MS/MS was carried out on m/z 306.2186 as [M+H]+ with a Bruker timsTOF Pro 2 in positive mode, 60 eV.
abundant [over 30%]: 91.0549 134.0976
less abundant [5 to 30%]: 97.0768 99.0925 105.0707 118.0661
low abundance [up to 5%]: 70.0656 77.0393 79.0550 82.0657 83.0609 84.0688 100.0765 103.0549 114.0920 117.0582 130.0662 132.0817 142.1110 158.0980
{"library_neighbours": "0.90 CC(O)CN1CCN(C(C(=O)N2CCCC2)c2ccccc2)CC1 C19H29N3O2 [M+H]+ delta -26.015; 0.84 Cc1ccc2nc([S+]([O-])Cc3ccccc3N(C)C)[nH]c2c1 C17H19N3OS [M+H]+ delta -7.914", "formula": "C17H27N3O2", "diagnostic_ions": "91.0549 = benzyl/tropylium; 77.0393 = phenyl", "smiles": "COCCN1CCN(C(C(=O)N(C)C)c2ccccc2)CC1"}
